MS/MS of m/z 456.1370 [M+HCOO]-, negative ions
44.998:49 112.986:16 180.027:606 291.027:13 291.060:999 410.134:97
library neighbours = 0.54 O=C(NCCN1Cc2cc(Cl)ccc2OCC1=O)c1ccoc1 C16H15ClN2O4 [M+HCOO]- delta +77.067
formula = C22H19F2N3O3
fragments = 291.060 C14H9F2N2O3-, 180.027 C9H4F2NO-
smiles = Cc1ccc(N2CC(C(=O)NCc3cc(-c4ccc(F)cc4F)on3)CC2=O)cc1
instrument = Orbitrap ID-X
collision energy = NCE 20
